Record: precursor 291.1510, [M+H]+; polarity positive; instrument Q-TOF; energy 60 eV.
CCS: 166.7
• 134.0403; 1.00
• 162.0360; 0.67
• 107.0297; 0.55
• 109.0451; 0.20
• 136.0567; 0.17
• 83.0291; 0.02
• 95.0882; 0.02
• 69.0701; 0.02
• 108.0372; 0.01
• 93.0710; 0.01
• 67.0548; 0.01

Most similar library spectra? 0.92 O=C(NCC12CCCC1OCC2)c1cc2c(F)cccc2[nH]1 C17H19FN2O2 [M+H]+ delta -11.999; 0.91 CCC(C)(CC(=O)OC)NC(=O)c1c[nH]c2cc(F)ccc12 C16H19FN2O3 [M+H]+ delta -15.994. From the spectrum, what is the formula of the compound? C16H19FN2O2. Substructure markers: 109.0451 = fluorobenzyl. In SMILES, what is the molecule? CC1(C)CC(NC(=O)c2c[nH]c3cc(F)ccc23)CCO1.
